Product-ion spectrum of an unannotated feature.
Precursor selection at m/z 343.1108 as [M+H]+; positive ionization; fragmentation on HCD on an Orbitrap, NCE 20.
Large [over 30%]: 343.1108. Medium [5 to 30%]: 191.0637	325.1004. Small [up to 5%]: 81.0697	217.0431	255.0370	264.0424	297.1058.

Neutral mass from [M+H]+: 343.1108 - 1.0073 = 342.1035 Da.
Elemental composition C18H18N2O3S (-0.8 ppm, RDBE 11), picked from 45 formulas within 5 ppm.
Reading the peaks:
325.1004 C18H17N2O2S+, loss of water (H2O)
297.1058 C17H17N2OS+, loss of formic acid (or H2O + CO) (CH2O2)
191.0637 C10H11N2S+, loss of C8H8O3
Substructures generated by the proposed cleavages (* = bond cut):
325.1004 *C(=O)C1CC=CCC1C(=O)Nc1ccc(-c2csc(C)n2)cc1
297.1058 *C1CC=CCC1C(=O)Nc1ccc(-c2csc(C)n2)cc1
191.0637 *Nc1ccc(-c2csc(C)n2)cc1
All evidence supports C18H18N2O3S with the connectivity Cc1nc(-c2ccc(NC(=O)C3CC=CCC3C(=O)O)cc2)cs1.
